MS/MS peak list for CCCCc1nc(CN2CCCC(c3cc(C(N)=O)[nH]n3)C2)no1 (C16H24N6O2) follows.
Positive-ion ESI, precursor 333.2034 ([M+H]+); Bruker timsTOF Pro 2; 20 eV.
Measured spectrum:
msms <- data.frame(productMz = c(207.1247, 190.0987, 333.2034, 316.1775, 249.1464, 232.1201),
  int = c(100, 45, 44, 16, 2, 2))
